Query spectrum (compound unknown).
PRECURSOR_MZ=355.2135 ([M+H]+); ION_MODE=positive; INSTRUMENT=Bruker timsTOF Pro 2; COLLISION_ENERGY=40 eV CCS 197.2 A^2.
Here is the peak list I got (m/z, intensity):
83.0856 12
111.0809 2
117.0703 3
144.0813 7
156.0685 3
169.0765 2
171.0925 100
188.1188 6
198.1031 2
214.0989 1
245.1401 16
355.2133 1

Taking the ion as [M+H]+, the neutral mass is 355.2135 - 1.0073 = 354.2062 Da.
formula_candidates=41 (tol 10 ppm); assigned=C20H26N4O2; error=+1.8 ppm; rdbe=10
Annotated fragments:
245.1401 C13H17N4O+, loss of C7H10O
188.1188 C11H14N3+, loss of C9H13NO2
171.0925 C11H11N2+, loss of C9H16N2O2
144.0813 C10H10N+, loss of C10H17N3O2
83.0856 C6H11+, loss of C14H16N4O2
Substructure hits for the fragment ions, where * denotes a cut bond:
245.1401 *NCC(=O)NC(C)c1ccc(-n2ccnc2)cc1
188.1188 *NC(C)c1ccc(-n2ccnc2)cc1
171.0925 *C(C)c1ccc(-n2ccnc2)cc1
83.0856 *C1CCCCC1
What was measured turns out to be CC(NC(=O)CNC(=O)C1CCCCC1)c1ccc(-n2ccnc2)cc1, i.e. C20H26N4O2.
